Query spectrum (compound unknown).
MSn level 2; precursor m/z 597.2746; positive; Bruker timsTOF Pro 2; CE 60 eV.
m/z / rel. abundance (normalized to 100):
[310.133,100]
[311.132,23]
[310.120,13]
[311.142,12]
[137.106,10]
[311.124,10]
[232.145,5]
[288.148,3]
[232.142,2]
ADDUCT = [2M+Na]+
FORMULA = C16H18FN3O
GROUPS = amide; benzene ring; piperidine; pyrazole; aryl fluoride
SMILES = Cc1ccc(C(=O)N2CCCC(c3ccn[nH]3)C2)cc1F
